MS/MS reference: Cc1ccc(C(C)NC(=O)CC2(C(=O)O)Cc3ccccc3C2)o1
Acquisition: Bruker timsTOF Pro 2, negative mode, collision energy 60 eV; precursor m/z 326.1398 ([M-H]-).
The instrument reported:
strong (>30%): 115.054
medium (5-30%): 83.050 122.063 124.076 128.062 182.056 182.061 197.021
Ion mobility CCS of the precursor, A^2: 195.1
